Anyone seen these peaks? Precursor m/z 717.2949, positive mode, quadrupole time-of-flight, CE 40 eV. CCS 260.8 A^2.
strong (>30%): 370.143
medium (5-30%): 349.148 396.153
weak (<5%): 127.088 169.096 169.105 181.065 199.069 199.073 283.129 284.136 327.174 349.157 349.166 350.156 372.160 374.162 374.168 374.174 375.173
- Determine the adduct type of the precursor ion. [2M+Na]+
- Top-ranked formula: C19H22FNO4
- What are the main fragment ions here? 370.143 C19H22FNNaO4+
- Structure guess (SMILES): O=C(Cc1coc2cc(F)ccc12)N1CCOC2(CCOCC2)CC1
